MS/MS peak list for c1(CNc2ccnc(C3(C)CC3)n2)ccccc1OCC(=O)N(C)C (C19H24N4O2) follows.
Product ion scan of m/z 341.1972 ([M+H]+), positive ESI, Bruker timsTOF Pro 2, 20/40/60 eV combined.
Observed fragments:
<peaks>
86.061;0.11 (C4H8NO+)
91.055;0.18 (C7H7+)
93.070;0.03 (C7H9+)
121.065;0.29 (C8H9O+)
148.085;0.04 (C8H10N3+)
164.107;0.11 (C10H14NO+)
173.071;0.04 (C10H9N2O+)
192.102;0.18 (C11H14NO2+)
240.113;0.06 (C14H14N3O+)
255.137;0.04
341.198;1.00 (C19H25N4O2+)
</peaks>
